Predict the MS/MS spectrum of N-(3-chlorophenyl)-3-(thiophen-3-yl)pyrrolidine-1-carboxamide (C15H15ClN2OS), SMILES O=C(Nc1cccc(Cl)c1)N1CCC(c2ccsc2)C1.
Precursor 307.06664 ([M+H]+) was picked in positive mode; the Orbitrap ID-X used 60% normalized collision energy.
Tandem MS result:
>30%: 137.04155 97.01025 103.05381. 5-30%: 58.99469 44.04928 135.02593 91.05389 104.06165.
